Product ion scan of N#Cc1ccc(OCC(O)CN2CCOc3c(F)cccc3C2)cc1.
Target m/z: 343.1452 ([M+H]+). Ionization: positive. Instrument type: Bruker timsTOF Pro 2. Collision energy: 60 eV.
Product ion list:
m/z:102.0342 intensity:100.0 ion:C7H4N+ | m/z:104.0500 intensity:27.1 ion:C7H6N+ | m/z:103.0547 intensity:22.7 ion:C8H7+ | m/z:77.0394 intensity:20.6 | m/z:130.0405 intensity:18.8 ion:C9H6O+ | m/z:130.0658 intensity:17.3 | m/z:132.0451 intensity:16.1 | m/z:125.0400 intensity:8.7 ion:C7H6FO+ | m/z:120.0449 intensity:8.1 ion:C7H6NO+ | m/z:75.0234 intensity:5.6 ion:C6H3+ | m/z:84.0819 intensity:5.5 ion:C5H10N+ | m/z:100.0764 intensity:4.5 ion:C5H10NO+
